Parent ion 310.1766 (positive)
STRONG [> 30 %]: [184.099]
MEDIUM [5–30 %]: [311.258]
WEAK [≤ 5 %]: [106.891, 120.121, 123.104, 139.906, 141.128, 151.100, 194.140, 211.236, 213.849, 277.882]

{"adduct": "[M+H]+", "candidate_formulas": "C15H23N3O4 (+1.5 ppm), C13H28NO5P (-3.8 ppm), C13H20FN7O (-6.5 ppm), C15H26ClF2NO (+7.2 ppm); 20 CHNOPSFCl formulas within 10 ppm", "formula": "C15H23N3O4", "smiles": "COC1CCCCN(CC(=O)NCc2c(C)noc2C)C1=O", "instrument": "Bruker timsTOF Pro 2", "collision_energy": "stepped 20/40/60 eV", "ccs": "185.6"}
